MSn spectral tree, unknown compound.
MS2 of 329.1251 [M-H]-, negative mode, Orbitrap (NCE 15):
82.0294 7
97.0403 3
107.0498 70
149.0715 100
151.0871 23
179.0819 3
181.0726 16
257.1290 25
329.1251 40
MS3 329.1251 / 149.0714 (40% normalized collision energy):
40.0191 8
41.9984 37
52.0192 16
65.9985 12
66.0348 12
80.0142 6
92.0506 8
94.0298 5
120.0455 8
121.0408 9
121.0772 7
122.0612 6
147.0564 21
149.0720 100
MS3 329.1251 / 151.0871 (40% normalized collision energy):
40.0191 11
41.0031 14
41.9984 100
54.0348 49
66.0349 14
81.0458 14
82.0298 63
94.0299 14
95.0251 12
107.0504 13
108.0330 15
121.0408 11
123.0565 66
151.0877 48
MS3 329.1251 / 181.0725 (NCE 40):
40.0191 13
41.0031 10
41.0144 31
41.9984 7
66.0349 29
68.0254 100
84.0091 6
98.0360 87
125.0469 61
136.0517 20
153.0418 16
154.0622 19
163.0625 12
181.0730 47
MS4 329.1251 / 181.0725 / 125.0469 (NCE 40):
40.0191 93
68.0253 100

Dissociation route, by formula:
C16H17N4O4-, minus C9H8O2 gives C7H9N4O2-, minus C3H4O gives C4H5N4O-
Question: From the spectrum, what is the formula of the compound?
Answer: C16H18N4O4
Question: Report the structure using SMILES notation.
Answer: O=C(O)Cn1cc(C(=O)N2CCC(OCc3ccccc3)C2)nn1
